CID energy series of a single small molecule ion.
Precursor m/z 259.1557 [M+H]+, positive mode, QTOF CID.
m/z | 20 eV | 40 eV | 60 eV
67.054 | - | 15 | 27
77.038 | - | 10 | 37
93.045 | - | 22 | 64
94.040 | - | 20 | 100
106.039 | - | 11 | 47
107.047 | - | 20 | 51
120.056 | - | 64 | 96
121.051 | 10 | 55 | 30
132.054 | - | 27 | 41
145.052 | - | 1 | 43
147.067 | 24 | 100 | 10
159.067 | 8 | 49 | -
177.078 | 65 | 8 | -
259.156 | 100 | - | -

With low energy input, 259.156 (C14H19N4O+) is the prominent product ion; with high energy input, 94.040 (C4H4N3+) is.
FRAGMENTS: 177.078 C8H9N4O+, 159.067 C8H7N4+, 147.067 C7H7N4+, 145.052 C7H5N4+, 121.051 C5H5N4+, 120.056 C6H6N3+, 106.039 C5H4N3+, 94.040 C4H4N3+
FORMULA: C14H18N4O
SMILES: N#Cc1cnc(NC2CCOC3(CCCC3)C2)cn1
